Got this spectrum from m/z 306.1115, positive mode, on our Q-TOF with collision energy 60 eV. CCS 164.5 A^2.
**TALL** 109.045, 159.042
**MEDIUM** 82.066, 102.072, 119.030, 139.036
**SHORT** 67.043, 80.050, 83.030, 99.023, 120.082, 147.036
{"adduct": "[M+H]+", "neutral_mass": "305.1039", "formula": "C14H15F4NO2", "precursor_ion": "C14H16F4NO2+", "fragments": "159.042 C8H6F3+; 139.036 C8H5F2+; 119.030 C8H4F+; 109.045 C7H6F+; 102.072 C5H9FN+; 99.023 C8H3+; 82.066 C5H8N+; 80.050 C5H6N+", "smiles": "O=C(Cc1cccc(C(F)(F)F)c1)N1CC(F)CC1CO", "name": "1-[(2S,4S)-4-fluoro-2-(hydroxymethyl)pyrrolidin-1-yl]-2-[3-(trifluoromethyl)phenyl]ethan-1-one"}
